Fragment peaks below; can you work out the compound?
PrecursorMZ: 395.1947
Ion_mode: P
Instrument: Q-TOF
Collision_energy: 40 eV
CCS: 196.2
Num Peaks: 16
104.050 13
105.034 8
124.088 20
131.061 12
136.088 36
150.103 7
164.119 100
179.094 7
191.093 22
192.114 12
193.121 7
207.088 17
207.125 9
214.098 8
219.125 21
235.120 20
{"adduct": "[M+H]+", "formula": "C19H22N8O2", "smiles": "CCn1nccc1N1CCCC(NC(=O)Cn2nnc(-c3ccccc3)n2)C1=O"}
